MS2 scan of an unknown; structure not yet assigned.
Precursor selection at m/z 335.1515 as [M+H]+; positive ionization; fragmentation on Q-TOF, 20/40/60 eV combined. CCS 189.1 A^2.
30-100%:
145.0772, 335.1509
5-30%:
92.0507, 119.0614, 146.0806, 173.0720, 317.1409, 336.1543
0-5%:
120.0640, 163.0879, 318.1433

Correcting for [M+H]+, the parent compound comes out at 335.1515 - 1.0073 = 334.1442 Da.
Within 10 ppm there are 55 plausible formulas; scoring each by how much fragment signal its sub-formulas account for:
C16H19FN4O3 +0.3 ppm, 91%
C17H23N2O3P -1.2 ppm, 90%
C9H19FN10OS -1.7 ppm, 91%
C19H18N4O2 +3.7 ppm, 91%
C9H16F2N10O2 +4.9 ppm, 91%
Tie-break: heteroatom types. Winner C19H18N4O2 (+3.7 ppm, RDBE 13); runner-up C16H19FN4O3 needs more element kinds.
Working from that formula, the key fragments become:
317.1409 C19H17N4O+, loss of water (H2O)
173.0720 C10H9N2O+, loss of C9H10N2O
145.0772 C9H9N2+, loss of C10H10N2O2
119.0614 C7H7N2+, loss of C12H12N2O2
92.0507 C6H6N+, loss of C13H13N3O2
Bond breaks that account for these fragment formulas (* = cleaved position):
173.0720 *C(=O)Cc1cn2cccc(C)c2n1
145.0772 *Cc1cn2cccc(C)c2n1
Compound: C1Cc2cc(NC(=O)Cc3cn4cccc(C)c4n3)ccc2NC1=O; Formula: C19H18N4O2
Exact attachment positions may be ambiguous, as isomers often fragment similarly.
